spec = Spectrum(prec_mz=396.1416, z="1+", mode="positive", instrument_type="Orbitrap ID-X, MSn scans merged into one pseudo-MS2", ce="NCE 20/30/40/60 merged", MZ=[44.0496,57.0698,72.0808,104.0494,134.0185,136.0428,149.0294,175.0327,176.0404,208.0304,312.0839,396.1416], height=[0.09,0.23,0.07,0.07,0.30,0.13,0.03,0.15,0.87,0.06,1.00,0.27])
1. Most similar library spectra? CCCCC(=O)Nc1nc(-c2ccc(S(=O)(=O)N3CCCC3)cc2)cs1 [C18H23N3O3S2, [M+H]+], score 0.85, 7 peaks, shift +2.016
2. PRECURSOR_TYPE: [M+H]+
3. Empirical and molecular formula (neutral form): C18H25N3O3S2
4. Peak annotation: 312.0839 C13H18N3O2S2+; 176.0404 C9H8N2S+; 175.0327 C9H7N2S+; 136.0428 C4H10NO2S+; 57.0698 C4H9+
5. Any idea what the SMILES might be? CCC(C)C(=O)Nc1nc(-c2ccc(S(=O)(=O)N(CC)CC)cc2)cs1
6. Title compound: FASN-IN-1
